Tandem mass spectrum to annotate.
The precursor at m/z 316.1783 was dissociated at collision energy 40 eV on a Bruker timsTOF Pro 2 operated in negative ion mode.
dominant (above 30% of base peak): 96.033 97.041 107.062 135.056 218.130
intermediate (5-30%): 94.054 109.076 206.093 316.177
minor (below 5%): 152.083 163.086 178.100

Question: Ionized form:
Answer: [M-H]-
Question: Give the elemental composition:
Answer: C16H23N5O2
Question: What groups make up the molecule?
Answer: amide, pyrazole
Question: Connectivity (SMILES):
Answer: Cc1n[nH]c(C)c1CC(=O)NC1CCCC1Oc1cnn(C)c1
